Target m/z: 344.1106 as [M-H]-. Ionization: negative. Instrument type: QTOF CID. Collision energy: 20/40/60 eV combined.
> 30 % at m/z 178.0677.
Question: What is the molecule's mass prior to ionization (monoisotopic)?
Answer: 345.1176
Question: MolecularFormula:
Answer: C19H17F2NO3
Question: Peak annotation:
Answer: 178.0677 C10H9FNO-
Question: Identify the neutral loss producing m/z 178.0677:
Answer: C9H7FO2
Question: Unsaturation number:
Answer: 11
Question: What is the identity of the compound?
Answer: 3-[(5-fluoro-2,3-dihydro-1H-inden-1-yl)formamido]-2-(4-fluorophenyl)propanoic acid
Question: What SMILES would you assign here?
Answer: C(=O)(NCC(C(=O)O)c1ccc(F)cc1)C1CCc2cc(F)ccc21
